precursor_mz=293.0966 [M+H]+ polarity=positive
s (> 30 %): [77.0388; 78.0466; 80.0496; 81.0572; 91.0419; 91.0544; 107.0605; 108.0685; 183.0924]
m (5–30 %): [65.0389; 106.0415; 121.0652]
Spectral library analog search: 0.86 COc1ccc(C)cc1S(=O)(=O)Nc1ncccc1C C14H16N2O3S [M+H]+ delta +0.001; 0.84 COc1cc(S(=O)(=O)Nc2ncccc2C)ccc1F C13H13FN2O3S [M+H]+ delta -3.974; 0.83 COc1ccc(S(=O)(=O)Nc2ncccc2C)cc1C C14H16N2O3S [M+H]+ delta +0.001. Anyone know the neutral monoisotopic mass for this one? 292.0882. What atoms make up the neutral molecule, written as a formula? C14H16N2O3S. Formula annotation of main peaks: 121.0652 C8H9O+, 108.0685 C6H8N2+, 107.0605 C6H7N2+, 91.0544 C7H7+, 91.0419 C6H5N+, 80.0496 C5H6N+, 78.0466 C6H6+, 77.0388 C6H5+. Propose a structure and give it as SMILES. COc1ccc(S(=O)(=O)Nc2ncccc2C)c(C)c1. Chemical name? 4-methoxy-2-methyl-N-(3-methylpyridin-2-yl)benzene-1-sulfonamide. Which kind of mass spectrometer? Bruker timsTOF Pro 2. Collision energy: 60 eV. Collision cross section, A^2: 164.5.
